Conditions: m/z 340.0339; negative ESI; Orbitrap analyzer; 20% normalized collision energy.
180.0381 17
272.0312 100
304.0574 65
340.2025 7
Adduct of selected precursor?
[M+Cl]-
Enter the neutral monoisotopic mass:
305.0646
So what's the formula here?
C11H13F2N3O3S
What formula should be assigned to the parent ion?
C11H13ClF2N3O3S-
Write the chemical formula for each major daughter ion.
304.0574 C11H12F2N3O3S-, 272.0312 C10H8F2N3O2S-, 180.0381 C8H4F2N3-
Which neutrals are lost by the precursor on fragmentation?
ClH (hydrogen chloride) to 304.0574
Annotation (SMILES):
COCCS(=O)(=O)NCc1nc2c(F)c(F)ccc2[nH]1
